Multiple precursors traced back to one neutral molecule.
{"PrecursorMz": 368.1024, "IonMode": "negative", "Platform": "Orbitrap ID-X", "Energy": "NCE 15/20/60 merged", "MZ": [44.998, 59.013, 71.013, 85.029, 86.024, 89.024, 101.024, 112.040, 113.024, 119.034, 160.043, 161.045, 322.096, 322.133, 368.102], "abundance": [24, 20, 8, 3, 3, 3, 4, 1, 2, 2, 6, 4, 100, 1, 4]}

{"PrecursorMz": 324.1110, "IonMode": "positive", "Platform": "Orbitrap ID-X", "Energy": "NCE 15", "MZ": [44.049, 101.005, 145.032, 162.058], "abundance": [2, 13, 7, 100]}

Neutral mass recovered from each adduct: 323.1042 from 368.1024 as [M+HCOO]-, 323.1037 from 324.1110 as [M+H]+.
Question: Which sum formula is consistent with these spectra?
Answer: C12H21NO7S
Question: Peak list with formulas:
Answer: from the [M+HCOO]- precursor, 322.096 C12H20NO7S-, 160.043 C6H10NO2S-, 71.013 C3H3O2-, 59.013 C2H3O2-, 44.998 CHO2-
Question: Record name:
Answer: Entadamide-a-beta-d-glucopyranoside
Question: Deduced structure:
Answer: CSC=CC(=O)NCCOC1OC(CO)C(O)C(O)C1O
Question: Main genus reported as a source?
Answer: Entada
